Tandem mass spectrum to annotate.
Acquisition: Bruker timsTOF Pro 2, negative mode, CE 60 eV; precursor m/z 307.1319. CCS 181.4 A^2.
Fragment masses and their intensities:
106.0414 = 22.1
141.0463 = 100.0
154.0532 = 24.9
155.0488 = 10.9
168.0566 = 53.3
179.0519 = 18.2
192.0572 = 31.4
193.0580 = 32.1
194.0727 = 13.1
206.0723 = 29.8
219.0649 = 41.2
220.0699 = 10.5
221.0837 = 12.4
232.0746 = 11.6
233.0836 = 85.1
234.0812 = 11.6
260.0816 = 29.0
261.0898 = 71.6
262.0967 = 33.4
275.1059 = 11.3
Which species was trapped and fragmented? [M-H]-
Assigned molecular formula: C16H16N6O
Please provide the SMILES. Cc1cc(Nc2ccc3c(ccn3CCO)c2)n2ncnc2n1
